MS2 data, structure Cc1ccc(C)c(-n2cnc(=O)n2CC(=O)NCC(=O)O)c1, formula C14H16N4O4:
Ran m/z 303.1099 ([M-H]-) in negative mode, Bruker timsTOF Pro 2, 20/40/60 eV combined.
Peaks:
HIGH, > 30 %: m/z 141.030	161.072	216.115	303.111
MID, 5–30 %: m/z 97.041	105.071	130.066	133.065	145.077	159.092	188.083
LOW, ≤ 5 %: m/z 74.025	144.069	157.077	187.088	228.079	259.121
CCS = 173.2
